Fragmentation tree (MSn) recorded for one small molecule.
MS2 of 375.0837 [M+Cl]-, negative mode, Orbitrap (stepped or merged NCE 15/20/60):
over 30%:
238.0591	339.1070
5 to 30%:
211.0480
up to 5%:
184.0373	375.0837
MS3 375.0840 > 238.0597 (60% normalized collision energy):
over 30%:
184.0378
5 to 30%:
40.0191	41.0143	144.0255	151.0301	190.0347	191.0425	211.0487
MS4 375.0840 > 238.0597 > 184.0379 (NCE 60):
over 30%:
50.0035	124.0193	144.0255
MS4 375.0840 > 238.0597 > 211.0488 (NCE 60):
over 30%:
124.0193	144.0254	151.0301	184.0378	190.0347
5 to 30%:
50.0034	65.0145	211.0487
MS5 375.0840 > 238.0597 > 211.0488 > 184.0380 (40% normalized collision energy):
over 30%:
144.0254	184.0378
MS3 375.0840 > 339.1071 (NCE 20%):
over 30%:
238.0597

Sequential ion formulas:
C15H15ClF3N4O2- -(C4H8ClNO2)-> C11H7F3N3- -(C2H2N2)-> C9H5F3N-
C15H15ClF3N4O2- -(C4H8ClNO2)-> C11H7F3N3- -(CHN)-> C10H6F3N2- -(CHN)-> C9H5F3N-
C15H15ClF3N4O2- -(ClH)-> C15H14F3N4O2-
What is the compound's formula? C15H15F3N4O2. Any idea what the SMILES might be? OCC(C)NC(=O)Nc1cnc(-c2cccc(C(F)(F)F)c2)cn1.
